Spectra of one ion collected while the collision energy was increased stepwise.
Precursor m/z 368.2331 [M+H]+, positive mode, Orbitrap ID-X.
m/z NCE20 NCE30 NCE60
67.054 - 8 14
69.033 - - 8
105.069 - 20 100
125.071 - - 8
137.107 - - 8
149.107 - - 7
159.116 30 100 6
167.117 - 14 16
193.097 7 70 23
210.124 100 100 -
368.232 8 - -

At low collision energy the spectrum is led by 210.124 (C10H16N3O2+); at high energy, 105.069 (C8H9+) takes over.
1. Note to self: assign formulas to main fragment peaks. 210.124 C10H16N3O2+; 193.097 C10H13N2O2+; 167.117 C9H15N2O+; 159.116 C12H15+; 105.069 C8H9+; 67.054 C5H7+
2. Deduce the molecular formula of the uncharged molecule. C22H29N3O2
3. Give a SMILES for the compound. CCn1ccnc1C1OCCC1C(=O)NC1(c2cccc(C)c2)CCCC1
